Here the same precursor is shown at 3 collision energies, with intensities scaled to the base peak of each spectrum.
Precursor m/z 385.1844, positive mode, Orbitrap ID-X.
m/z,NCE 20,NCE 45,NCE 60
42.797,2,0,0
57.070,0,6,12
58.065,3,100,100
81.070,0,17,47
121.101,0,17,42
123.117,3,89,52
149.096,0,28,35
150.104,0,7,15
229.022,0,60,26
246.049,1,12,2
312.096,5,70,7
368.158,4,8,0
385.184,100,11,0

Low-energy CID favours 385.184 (C19H34BrN2O+), whereas high-energy CID favours 58.065 (C3H8N+).
How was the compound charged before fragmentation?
[M+H]+
Write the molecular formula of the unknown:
C19H33BrN2O
Molecular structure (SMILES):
CC1(C)CC(NC(=O)C23CCC(C)(C2Br)C3(C)C)CC(C)(C)N1
